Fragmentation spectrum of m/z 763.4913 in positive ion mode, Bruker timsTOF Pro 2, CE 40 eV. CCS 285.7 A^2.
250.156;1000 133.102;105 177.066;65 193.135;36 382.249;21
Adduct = [2M+H]+
Formula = C23H31N3O2
Fragments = 250.156 C13H20N3O2+; 177.066 C9H9N2O2+; 133.102 C10H13+
Smiles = CCN(CC)C(=O)c1cccc(NC(=O)CNC(C)c2cc(C)ccc2C)c1
